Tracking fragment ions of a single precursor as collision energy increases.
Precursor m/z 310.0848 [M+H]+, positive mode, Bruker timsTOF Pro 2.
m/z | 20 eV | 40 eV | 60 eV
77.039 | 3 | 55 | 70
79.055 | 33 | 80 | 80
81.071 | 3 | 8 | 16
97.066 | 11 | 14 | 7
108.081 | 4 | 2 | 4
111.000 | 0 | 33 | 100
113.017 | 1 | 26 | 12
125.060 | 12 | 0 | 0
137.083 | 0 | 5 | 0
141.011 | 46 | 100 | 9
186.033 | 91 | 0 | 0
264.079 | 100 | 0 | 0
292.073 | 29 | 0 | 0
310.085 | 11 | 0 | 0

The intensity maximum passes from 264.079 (C14H15ClNO2+) at low energy to 111.000 (C6H4Cl+) at high energy.
FORMULA: C15H16ClNO4
SMILES: O=C(COc1ccc(Cl)cc1)NC1CC(C(=O)O)C2CC12
NAME: rac-(1R,2R,4S,5S)-4-[2-(4-chlorophenoxy)acetamido]bicyclo[3.1.0]hexane-2-carboxylic acid
